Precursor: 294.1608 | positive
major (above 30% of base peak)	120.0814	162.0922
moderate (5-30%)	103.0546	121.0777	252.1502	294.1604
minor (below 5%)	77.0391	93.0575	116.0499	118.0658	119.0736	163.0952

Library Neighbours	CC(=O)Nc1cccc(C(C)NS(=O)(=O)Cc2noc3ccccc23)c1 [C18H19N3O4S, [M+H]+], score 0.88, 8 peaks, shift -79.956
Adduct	[M+H]+
Neutral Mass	293.1528
Candidate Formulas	C15H20FN3O2 (-1.5 ppm), C18H19N3O (+2.4 ppm), C17H24ClNO (-3.8 ppm), C13H25FNO3P (-7.1 ppm); 16 CHNOPSFCl formulas within 10 ppm
Formula	C18H19N3O
Diagnostic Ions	77.0391 = phenyl
Smiles	c1(CCNCc2cccc(C#N)c2)ccc(NC(C)=O)cc1
Instrument	Bruker timsTOF Pro 2
Collision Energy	20/40/60 eV combined
Ccs	170.2
